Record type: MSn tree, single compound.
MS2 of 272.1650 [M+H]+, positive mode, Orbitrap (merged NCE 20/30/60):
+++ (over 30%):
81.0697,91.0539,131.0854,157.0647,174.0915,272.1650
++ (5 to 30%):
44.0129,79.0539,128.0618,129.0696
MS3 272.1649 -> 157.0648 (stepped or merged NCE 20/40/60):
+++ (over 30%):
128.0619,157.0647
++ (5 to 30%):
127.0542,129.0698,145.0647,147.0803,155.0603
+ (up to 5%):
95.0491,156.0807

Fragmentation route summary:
C17H22NO2+ -(C6H13NO)-> C11H9O+
1. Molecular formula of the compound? C17H21NO2
2. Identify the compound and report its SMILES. O=C(NC1CCC(O)CC1)c1ccc2c(c1)CCC=C2
